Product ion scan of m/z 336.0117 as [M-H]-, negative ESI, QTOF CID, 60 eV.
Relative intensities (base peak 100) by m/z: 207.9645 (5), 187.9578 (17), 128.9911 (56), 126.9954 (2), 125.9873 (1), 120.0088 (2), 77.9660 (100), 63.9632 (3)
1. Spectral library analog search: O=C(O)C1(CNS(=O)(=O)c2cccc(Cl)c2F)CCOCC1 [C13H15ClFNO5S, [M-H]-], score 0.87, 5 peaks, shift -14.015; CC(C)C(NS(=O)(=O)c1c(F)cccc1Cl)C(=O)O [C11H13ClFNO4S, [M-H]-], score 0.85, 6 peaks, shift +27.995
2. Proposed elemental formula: C12H13ClFNO5S
3. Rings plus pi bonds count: 6
4. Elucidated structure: O=C(O)C(NS(=O)(=O)c1cccc(Cl)c1F)C1CCOC1
